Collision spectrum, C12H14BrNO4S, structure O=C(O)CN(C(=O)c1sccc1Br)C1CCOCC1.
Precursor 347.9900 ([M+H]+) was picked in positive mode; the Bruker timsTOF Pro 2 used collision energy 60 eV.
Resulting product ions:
{"peaks": [[188.9009,1.00],[160.9061,0.38],[189.9095,0.10],[77.0028,0.09],[81.9876,0.07],[82.9922,0.07]]}
